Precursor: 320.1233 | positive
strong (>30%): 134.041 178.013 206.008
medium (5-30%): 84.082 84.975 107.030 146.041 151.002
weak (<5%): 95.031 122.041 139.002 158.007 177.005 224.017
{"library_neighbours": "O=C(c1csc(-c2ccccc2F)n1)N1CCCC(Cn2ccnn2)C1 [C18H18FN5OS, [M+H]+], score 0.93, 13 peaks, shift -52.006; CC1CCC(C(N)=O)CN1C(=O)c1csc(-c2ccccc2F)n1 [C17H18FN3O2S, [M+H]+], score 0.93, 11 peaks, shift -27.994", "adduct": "[M+H]+", "formula": "C16H18FN3OS", "precursor_ion": "C16H19FN3OS+", "name": "1-[2-(2-fluorophenyl)-1,3-thiazole-4-carbonyl]-N-methylpiperidin-3-amine", "smiles": "CNC1CCCN(C(=O)c2csc(-c3ccccc3F)n2)C1", "instrument": "Bruker timsTOF Pro 2", "collision_energy": "60 eV", "ccs": "169.7"}
